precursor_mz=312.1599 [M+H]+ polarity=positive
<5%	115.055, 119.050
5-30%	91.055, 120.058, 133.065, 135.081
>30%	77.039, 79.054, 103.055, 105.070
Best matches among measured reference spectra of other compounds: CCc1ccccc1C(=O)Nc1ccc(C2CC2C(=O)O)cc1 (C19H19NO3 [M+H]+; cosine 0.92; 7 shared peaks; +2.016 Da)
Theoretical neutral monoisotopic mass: 311.1521
MolecularFormula: C19H21NO3
Structure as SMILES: COc1cccc(CCNC(=O)C2COc3ccccc3C2)c1
Library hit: N-[2-(3-methoxyphenyl)ethyl]-3,4-dihydro-2H-1-benzopyran-3-carboxamide
MS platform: Bruker timsTOF Pro 2
Which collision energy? 60 eV
CCS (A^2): 171.2
